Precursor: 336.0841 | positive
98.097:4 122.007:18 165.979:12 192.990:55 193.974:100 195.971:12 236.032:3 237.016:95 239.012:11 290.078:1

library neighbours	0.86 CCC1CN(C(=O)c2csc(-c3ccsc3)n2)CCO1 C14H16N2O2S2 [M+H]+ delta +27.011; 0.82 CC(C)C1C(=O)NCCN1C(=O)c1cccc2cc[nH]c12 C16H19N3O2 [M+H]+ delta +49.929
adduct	[M+H]+
formula	C15H17N3O2S2
smiles	N1(C(=O)c2csc(-c3cccs3)n2)CCNC(=O)C1C(C)C
instrument	Bruker timsTOF Pro 2
collision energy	40 eV
ccs	174.3
